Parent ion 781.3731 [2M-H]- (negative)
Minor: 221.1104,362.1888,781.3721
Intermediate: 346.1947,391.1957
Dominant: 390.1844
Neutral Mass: 391.1907
Formula: C20H26FN3O4
Smiles: O=C(O)CN1CCCCC(N2CCC(C(=O)Nc3ccc(F)cc3)CC2)C1=O
Instrument: Bruker timsTOF Pro 2
Collision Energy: 20/40/60 eV combined
Ccs: 278.2
